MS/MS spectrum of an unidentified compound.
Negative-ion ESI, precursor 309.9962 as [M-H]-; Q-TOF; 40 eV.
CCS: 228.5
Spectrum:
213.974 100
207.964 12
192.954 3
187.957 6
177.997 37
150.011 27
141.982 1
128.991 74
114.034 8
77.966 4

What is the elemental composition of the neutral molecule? C10H11ClFNO5S
Connectivity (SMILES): COCC(NS(=O)(=O)c1cccc(Cl)c1F)C(=O)O
Identify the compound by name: 2-(3-chloro-2-fluorobenzenesulfonamido)-3-methoxypropanoic acid
